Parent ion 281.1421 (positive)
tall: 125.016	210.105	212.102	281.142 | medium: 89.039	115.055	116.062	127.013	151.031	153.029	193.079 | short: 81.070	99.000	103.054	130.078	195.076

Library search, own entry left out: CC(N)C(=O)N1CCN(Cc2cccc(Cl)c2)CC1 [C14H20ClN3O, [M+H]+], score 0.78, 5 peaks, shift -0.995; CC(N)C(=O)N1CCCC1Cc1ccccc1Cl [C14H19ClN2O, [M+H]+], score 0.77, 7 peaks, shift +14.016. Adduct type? [M+H]+. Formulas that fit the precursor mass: C15H21ClN2O (+2.1 ppm), C8H15F3N8 (-8.4 ppm), C8H17F5N4O (+9.2 ppm), C11H25N2O2PS (-9.3 ppm); 21 CHNOPSFCl formulas within 10 ppm. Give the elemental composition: C15H21ClN2O. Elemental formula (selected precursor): C15H22ClN2O+. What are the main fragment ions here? 210.105 C12H17ClN+, 125.016 C7H6Cl+, 116.062 C9H8+. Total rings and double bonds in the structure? 6. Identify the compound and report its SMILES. C1CCCCC(c2ccc(Cl)cc2)N1C(=O)C(C)N. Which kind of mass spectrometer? Bruker timsTOF Pro 2. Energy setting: stepped 20/40/60 eV. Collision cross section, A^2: 165.0.
